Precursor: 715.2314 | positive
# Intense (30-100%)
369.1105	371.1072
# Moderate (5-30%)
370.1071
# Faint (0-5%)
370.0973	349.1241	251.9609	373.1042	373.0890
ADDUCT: [2M+Na]+
FORMULA: C17H19ClN4O2
INSTRUMENT: Bruker timsTOF Pro 2
COLLISION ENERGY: 40 eV
CCS: 241.8
